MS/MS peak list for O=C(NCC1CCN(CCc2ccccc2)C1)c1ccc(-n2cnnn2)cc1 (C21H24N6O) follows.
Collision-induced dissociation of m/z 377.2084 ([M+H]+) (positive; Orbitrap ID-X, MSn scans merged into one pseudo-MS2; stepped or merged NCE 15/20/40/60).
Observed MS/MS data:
  m/z (Th)     I(rel)
=====================
  145.0395        100
  349.2022         91
  105.0697         53
   90.0336         27
  117.0445         19
  205.1701         18
  135.0550         11
  188.1434         11
  186.1278          8
  174.1280          7
  158.0713          7
   79.0540          6
  131.0603          4
  103.0540          4
   63.0228          4
  134.0965          3
  331.1920          3
  377.2083          3
   95.0490          2
